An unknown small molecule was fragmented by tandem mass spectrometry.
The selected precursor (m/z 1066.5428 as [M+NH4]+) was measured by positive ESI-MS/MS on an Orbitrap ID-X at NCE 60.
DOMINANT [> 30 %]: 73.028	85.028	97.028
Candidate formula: C50H80O23
Notes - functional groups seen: ketone; alcohol; glycoside; steroid-type tetracycle
Translate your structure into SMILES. CC1CCC2(OC1)OC1CC3C4CCC5CC(OC6OC(CO)C(OC7OC(CO)C(O)C(OC8OCC(O)C(O)C8O)C7OC7OC(CO)C(O)C(O)C7O)C(O)C6O)CCC5(C)C4CC(=O)C3(C)C1C2C
Molecule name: Terrestrosin D
Occurs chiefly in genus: Tribulus
